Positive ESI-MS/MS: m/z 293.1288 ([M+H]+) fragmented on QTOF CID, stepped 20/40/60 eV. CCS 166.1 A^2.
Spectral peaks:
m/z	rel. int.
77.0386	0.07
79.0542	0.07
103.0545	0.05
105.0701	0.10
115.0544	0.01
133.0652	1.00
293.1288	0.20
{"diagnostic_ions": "77.0386 = phenyl", "formula": "C18H16N2O2", "name": "2-[2-(2,3-dihydro-1-benzofuran-5-yl)ethyl]-3,4-dihydroquinazolin-4-one", "smiles": "O=c1[nH]c(CCc2ccc3c(c2)CCO3)nc2ccccc12"}
